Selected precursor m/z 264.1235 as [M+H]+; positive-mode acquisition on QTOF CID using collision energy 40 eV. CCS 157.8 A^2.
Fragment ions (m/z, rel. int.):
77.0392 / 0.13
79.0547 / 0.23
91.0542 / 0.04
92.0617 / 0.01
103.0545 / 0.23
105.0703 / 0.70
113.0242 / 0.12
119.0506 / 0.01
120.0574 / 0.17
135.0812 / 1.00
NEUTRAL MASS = 263.1158
PRECURSOR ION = C14H18NO4+
FRAGMENTS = 135.0812 C9H11O+, 120.0574 C8H8O+, 113.0242 C5H5O3+, 105.0703 C8H9+, 103.0545 C8H7+, 91.0542 C7H7+, 79.0547 C6H7+, 77.0392 C6H5+
DIAGNOSTIC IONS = 91.0542 = benzyl/tropylium, 77.0392 = phenyl
FORMULA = C14H17NO4
RDBE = 7
GROUPS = carboxylic acid; amide; methoxy; benzene ring
SMILES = COc1ccc(CCNC(=O)C2CC2C(=O)O)cc1
